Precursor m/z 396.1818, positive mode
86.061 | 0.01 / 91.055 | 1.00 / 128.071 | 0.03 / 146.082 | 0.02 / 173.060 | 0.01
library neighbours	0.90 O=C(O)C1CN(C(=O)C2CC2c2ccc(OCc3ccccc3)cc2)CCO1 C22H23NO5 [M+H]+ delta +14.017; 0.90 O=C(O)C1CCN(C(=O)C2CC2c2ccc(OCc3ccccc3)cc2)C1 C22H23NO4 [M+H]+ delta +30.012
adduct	[M+H]+
candidate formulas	C13H26FN7O4S (-1.5 ppm), C23H25NO5 (+3.2 ppm), C15H26F5NO5 (+3.6 ppm), C15H29N3O7S (+4.8 ppm), C17H26N5O4P (+5.8 ppm); 89 CHNOPSFCl formulas within 10 ppm
formula	C23H25NO5
fragments	91.055 C7H7+
diagnostic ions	91.055 = benzyl/tropylium
smiles	O=C(O)CC1CN(C(=O)C2CC2c2ccc(OCc3ccccc3)cc2)CCO1
name	2-(4-{2-[4-(benzyloxy)phenyl]cyclopropanecarbonyl}morpholin-2-yl)acetic acid
instrument	Bruker timsTOF Pro 2
collision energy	40 eV
ccs	287.8
